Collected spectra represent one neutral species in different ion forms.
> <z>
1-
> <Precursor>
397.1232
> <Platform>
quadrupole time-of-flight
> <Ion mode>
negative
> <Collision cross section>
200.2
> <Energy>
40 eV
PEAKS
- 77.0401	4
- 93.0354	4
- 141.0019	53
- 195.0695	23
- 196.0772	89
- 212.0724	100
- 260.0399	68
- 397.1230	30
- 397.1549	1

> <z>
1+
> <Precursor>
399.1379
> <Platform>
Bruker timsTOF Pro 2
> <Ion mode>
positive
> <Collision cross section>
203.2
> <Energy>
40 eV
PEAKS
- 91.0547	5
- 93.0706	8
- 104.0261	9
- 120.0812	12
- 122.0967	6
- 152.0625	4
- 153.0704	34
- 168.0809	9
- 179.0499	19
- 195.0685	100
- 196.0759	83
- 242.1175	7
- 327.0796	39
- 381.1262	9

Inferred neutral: 398.1305 from 397.1232 as [M-H]-; 398.1306 from 399.1379 as [M+H]+
FORMULA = C21H22N2O4S
FRAGMENTS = from the [M-H]- precursor, 260.0399 C13H10NO3S-; 196.0772 C13H10NO-; 141.0019 C6H5O2S-; 93.0354 C6H5O-; 77.0401 C6H5-
SMILES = c1cccc(NC(=O)c2ccc(S(=O)(=O)N3CC4CC5CC4C3C5O)cc2)c1
